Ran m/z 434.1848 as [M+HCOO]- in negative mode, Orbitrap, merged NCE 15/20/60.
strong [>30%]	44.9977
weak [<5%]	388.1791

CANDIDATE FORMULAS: C19H24FN5O3 (+0.7 ppm), C21H28ClN3O2 (-1.0 ppm), C17H26F3N5S (+1.3 ppm), C19H32FNO2S2 (+1.9 ppm); 36 CHNOPSFCl formulas within 5 ppm
FORMULA: C21H28ClN3O2
FRAGMENTS: 388.1791 C21H27ClN3O2-
NAME: 1-(4-{6-azaspiro[2.5]octane-1-carbonyl}-2-methylpiperazin-1-yl)-2-(3-chlorophenyl)ethan-1-one
SMILES: CC1CN(C(=O)C2CC23CCNCC3)CCN1C(=O)Cc1cccc(Cl)c1
